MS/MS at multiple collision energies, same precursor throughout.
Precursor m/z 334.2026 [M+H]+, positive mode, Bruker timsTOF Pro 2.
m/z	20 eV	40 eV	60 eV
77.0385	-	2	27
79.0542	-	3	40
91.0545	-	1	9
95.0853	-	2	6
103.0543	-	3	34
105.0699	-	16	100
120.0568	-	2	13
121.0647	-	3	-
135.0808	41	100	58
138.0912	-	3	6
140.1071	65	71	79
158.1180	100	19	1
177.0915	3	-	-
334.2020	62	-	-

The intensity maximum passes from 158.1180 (C8H16NO2+) at low energy to 105.0699 (C8H9+) at high energy.
{"formula": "C19H27NO4", "smiles": "OC(=O)CCC1CCCCN1C(=O)CC(C)c1ccccc1OC", "name": "3-{1-[3-(2-methoxyphenyl)butanoyl]piperidin-2-yl}propanoic acid"}
